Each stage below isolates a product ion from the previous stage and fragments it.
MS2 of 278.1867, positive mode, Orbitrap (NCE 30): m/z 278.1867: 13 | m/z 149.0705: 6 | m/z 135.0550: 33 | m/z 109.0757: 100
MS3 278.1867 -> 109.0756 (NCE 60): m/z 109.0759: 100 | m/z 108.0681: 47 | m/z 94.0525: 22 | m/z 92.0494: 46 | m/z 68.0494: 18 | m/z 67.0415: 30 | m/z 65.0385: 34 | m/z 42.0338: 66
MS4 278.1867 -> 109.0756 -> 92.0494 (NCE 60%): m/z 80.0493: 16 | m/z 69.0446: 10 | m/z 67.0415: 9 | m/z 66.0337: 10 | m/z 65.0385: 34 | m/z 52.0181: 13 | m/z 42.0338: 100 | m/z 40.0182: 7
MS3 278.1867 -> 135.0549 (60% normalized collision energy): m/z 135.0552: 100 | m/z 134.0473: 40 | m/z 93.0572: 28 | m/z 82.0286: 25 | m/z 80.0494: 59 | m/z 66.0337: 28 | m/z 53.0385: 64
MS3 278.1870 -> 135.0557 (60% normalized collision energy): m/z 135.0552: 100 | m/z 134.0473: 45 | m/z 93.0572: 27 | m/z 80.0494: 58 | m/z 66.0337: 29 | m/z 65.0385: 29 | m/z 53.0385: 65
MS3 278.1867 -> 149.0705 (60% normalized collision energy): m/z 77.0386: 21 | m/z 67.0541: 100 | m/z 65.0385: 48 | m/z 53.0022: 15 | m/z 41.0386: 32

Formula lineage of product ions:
C15H24N3O2+ -(C9H15NO2)-> C6H9N2+ -(H3N)-> C6H6N+
C15H24N3O2+ -(C8H17NO)-> C7H7N2O+
C15H24N3O2+ -(C8H17NO)-> C7H7N2O+
C15H24N3O2+ -(C7H15NO)-> C8H9N2O+
Ionized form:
[M+H]+
Provide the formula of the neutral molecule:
C15H23N3O2
Resolved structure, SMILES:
Cc1cc(NC(=O)NC2CC(C)(C)OC2(C)C)ccn1
